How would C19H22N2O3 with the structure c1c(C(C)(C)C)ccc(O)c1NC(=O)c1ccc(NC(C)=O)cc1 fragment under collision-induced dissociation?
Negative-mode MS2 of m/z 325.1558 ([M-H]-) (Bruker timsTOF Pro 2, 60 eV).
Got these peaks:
92.051 <15> "C6H6N-"
134.062 <4> "C8H8NO-"
142.068 <2>
148.076 <5> "C9H10NO-"
158.061 <4> "C10H8NO-"
164.108 <7> "C10H14NO-"
174.056 <100> "C10H8NO2-"
174.093 <5> "C11H12NO-"
175.063 <22> "C10H9NO2-"
190.087 <10> "C11H12NO2-"
249.103 <50> "C16H13N2O-"
250.112 <5> "C16H14N2O-"
265.134 <8> "C17H17N2O-"
291.114 <6> "C18H15N2O2-"
